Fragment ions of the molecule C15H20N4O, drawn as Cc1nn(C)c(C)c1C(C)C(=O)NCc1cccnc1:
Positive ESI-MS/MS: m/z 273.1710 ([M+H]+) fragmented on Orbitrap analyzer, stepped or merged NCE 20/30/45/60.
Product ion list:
56.0493:3[C3H6N+] 65.0384:6 81.0571:3 82.0649:9 92.0492:19[C6H6N+] 96.0805:2 97.0075:4 109.0758:3[C6H9N2+] 111.0914:2[C6H11N2+] 137.1071:100[C8H13N2+] 273.1711:91[C15H21N4O+]
